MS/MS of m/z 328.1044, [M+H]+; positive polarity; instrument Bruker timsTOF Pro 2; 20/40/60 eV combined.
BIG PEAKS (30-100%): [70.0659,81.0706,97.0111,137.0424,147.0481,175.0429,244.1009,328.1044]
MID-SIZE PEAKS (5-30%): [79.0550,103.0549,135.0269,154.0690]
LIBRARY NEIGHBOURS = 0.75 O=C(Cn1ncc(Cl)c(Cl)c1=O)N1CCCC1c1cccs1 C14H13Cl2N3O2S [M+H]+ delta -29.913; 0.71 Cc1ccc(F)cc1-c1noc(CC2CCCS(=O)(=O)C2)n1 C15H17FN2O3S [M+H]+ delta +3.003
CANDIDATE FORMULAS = C15H13N5O4 (+1.1 ppm), C15H21NO3S2 (+2.6 ppm), C9H22N5O2PS2 (+5.7 ppm); 57 CHNOPSFCl formulas within 10 ppm
FORMULA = C15H21NO3S2
DIAGNOSTIC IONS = 70.0659 = pyrrolinium (proline/pyrrolidine immonium)
SMILES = O=C(CC1CCCS(=O)(=O)C1)N1CCCC1c1cccs1
